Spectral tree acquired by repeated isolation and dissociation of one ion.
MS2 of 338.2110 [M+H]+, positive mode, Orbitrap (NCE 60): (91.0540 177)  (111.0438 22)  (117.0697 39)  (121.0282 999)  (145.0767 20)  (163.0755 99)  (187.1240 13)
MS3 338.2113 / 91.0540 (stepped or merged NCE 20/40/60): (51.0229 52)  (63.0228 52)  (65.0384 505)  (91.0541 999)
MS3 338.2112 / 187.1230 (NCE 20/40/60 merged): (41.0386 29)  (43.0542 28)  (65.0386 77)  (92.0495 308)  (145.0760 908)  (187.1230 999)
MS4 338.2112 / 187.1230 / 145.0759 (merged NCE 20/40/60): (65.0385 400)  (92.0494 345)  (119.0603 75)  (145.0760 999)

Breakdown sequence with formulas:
C22H28NO2+, minus C15H21NO2 gives C7H7+
Question: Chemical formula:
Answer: C22H27NO2
Question: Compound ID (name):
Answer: 4-benzyl-1-(4-propoxybenzoyl)piperidine
Question: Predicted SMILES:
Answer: CCCOc1ccc(C(=O)N2CCC(Cc3ccccc3)CC2)cc1
